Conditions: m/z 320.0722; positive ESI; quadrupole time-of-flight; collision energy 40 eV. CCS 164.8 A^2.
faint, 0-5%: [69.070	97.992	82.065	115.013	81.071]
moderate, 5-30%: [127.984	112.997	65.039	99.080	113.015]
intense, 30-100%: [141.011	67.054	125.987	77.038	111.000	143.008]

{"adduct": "[M+H]+", "neutral_mass": "319.0645", "precursor_ion": "C13H19ClNO4S+", "fragments": "141.011 C7H6ClO+, 111.000 C6H4Cl+, 77.038 C6H5+, 67.054 C5H7+, 65.039 C5H5+", "diagnostic_ions": "77.038 = phenyl", "formula": "C13H18ClNO4S", "rdbe": "5", "groups": "methoxy; sulfonamide; benzene ring; aryl chloride", "smiles": "COCC1CCC1NS(=O)(=O)c1cc(OC)ccc1Cl"}
